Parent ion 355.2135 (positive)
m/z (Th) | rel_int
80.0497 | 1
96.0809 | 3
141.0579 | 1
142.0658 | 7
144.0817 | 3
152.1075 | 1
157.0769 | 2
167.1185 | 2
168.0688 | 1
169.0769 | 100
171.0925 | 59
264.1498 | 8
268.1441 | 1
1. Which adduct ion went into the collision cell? [M+H]+
2. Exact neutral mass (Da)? 354.2056
3. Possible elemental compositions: C15H29F3N4S (-0.8 ppm), C20H26N4O2 (+1.8 ppm), C17H30ClF3N2 (+3.6 ppm), C15H32FN2O4P (-6.1 ppm), C16H32ClFN2O3 (-6.6 ppm); 41 CHNOPSFCl formulas within 10 ppm
4. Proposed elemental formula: C20H26N4O2
5. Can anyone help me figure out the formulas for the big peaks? 264.1498 C17H18N3+, 171.0925 C11H11N2+, 169.0769 C11H9N2+, 142.0658 C10H8N+, 96.0809 C6H10N+
6. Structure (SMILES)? C1CCN(Cc2ccc(-c3ccccn3)nc2)CC1(O)CC(=O)N(C)C
7. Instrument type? Bruker timsTOF Pro 2
8. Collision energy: 40 eV
9. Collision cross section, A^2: 186.6
